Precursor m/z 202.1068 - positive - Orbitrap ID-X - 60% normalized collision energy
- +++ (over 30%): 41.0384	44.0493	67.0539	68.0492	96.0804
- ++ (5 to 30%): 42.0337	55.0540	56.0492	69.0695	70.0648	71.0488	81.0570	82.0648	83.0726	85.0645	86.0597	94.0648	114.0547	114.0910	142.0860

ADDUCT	[M+H]+
FORMULA	C9H15NO4
PRECURSOR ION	C9H16NO4+
FRAGMENTS	96.0804 C6H10N+; 68.0492 C4H6N+; 67.0539 C5H7+; 44.0493 C2H6N+; 41.0384 C3H5+
NAME	2-(3-methoxy-2-oxoazepan-1-yl)acetic acid
SMILES	COC1CCCCN(CC(=O)O)C1=O
